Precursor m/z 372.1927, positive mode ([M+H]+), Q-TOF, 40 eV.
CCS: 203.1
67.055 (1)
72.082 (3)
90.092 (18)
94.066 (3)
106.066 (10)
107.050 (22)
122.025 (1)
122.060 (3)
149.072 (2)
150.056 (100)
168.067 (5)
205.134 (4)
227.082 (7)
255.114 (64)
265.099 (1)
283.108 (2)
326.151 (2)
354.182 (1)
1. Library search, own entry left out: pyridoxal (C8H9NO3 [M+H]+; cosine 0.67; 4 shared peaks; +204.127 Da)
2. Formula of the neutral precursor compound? C20H25N3O4
3. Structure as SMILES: CCC(CO)NC(=O)Cc1ccc(NC(=O)c2coc(C3CCC3)n2)cc1
